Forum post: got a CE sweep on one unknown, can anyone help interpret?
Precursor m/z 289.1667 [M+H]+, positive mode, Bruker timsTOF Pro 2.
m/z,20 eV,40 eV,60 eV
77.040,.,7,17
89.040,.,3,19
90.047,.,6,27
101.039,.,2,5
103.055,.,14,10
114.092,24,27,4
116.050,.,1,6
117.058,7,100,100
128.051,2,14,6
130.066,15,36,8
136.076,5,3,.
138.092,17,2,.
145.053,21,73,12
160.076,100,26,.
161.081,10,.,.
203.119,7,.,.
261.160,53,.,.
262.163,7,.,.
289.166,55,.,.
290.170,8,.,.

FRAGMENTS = 145.053 C7H5N4+, 114.092 C6H12NO+, 90.047 C7H6+, 89.040 C7H5+, 77.040 C6H5+
FORMULA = C15H20N4O2
SMILES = C1OCCN(Cc2cn(-c3cccc(OC)c3)nn2)C1C
NAME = (3R)-4-{[1-(3-methoxyphenyl)-1H-1,2,3-triazol-4-yl]methyl}-3-methylmorpholine
